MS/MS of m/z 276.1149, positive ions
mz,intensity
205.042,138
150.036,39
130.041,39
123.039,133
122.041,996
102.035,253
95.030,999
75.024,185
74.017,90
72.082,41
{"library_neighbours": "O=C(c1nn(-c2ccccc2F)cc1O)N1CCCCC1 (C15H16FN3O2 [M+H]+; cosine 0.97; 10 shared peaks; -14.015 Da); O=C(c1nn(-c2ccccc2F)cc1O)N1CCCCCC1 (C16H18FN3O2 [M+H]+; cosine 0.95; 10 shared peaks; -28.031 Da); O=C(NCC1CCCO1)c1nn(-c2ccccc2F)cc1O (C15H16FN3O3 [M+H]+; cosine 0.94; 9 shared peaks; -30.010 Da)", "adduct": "[M+H]+", "neutral_mass": "275.1070", "formula": "C14H14FN3O2", "fragments": "205.042 C10H6FN2O2+; 95.030 C6H4F+; 72.082 C4H10N+", "smiles": "O=C(c1nn(-c2ccccc2F)cc1O)N1CCCC1", "instrument": "Bruker timsTOF Pro 2", "collision_energy": "60 eV", "ccs": "160.9"}
